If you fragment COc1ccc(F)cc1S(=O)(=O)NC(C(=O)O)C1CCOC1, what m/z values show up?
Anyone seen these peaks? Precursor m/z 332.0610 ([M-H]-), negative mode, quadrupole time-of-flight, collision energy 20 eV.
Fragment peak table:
332.061; 999 C13H15FNO6S- / 189.002; 952 C7H6FO3S- / 204.014; 211 C7H7FNO3S- / 125.041; 197 C7H6FO- / 95.031; 63 C6H4F-
Ion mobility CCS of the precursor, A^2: 168.0
